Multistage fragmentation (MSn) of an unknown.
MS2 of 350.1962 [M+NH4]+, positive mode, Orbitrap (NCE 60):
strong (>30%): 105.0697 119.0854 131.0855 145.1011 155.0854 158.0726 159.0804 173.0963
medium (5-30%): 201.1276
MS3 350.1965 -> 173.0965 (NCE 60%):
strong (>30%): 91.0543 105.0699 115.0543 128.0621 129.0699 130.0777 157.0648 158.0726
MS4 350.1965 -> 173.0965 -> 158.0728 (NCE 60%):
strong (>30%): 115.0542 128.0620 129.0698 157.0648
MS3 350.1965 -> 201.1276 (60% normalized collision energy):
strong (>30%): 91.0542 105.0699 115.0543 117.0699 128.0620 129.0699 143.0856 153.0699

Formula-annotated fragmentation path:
C19H28NO5+ -(C7H15NO4)-> C12H13O+ -(CH3)-> C11H10O+
C19H28NO5+ -(C5H11NO4)-> C14H17O+
{"formula": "C19H24O5", "class": "Terpene lactones", "np_class": "Terpenoids > Sesquiterpenoids > Pseudoguaiane sesquiterpenoids", "smiles": "C1C(C)C2C=CC(=O)C2(C)C(OC(=O)C(=C)C)C2C1OC(=O)C2C", "name": "Arnicolide D"}
